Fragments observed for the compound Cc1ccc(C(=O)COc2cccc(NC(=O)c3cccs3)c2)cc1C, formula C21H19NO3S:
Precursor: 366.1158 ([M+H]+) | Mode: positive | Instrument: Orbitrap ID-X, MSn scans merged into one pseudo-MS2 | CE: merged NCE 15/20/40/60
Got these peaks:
STRONG, 30-100%	110.9898, 119.0852, 348.1054
MEDIUM, 5-30%	82.9949, 236.1069, 91.0539, 147.0805
WEAK, 0-5%	117.0696, 85.0106, 264.1018
